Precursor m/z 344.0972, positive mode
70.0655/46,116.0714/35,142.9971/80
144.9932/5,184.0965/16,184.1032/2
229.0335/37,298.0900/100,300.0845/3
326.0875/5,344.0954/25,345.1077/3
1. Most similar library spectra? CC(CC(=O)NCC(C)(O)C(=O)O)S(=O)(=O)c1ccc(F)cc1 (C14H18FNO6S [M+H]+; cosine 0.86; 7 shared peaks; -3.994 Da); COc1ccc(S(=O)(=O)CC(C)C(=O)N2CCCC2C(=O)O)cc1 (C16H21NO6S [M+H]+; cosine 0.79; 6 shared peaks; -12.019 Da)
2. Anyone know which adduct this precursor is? [M+H]+
3. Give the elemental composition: C15H18FNO5S
4. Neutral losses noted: H2O (water) to 326.0875, CH2O2 (formic acid (or H2O + CO)) to 298.0900
5. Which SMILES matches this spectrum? CC(CC(=O)N1CCCC1C(=O)O)S(=O)(=O)c1ccc(F)cc1
6. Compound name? (2R)-1-[3-(4-fluorobenzenesulfonyl)butanoyl]pyrrolidine-2-carboxylic acid
7. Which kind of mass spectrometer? Bruker timsTOF Pro 2
8. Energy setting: 20 eV
9. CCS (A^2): 173.9
